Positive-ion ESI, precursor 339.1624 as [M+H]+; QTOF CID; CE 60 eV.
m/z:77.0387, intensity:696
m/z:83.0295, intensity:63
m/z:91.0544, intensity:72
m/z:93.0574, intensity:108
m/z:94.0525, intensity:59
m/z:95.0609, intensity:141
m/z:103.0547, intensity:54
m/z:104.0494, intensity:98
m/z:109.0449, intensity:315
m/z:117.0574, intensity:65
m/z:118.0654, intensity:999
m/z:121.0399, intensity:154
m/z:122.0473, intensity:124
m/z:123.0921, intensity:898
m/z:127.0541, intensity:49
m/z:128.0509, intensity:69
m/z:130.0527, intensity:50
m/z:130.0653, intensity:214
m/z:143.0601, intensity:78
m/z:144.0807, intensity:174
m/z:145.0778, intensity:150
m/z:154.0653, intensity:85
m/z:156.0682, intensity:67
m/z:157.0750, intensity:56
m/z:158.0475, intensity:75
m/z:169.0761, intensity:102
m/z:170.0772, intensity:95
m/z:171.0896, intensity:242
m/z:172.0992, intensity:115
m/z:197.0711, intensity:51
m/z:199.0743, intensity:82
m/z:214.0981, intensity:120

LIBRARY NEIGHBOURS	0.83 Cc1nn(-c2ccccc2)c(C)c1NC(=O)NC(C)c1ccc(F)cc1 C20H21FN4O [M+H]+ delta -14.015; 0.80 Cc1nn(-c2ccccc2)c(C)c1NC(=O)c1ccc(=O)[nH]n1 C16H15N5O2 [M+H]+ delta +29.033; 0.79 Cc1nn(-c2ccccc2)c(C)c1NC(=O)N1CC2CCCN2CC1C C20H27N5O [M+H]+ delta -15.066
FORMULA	C19H19FN4O
DIAGNOSTIC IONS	109.0449 = fluorobenzyl, 77.0387 = phenyl
RDBE	12
GROUPS	urea; benzene ring; pyrazole; aryl fluoride
SMILES	Cc1nn(-c2ccccc2)c(C)c1NC(=O)NCc1ccc(F)cc1
NAME	3-(3,5-dimethyl-1-phenyl-1H-pyrazol-4-yl)-1-[(4-fluorophenyl)methyl]urea
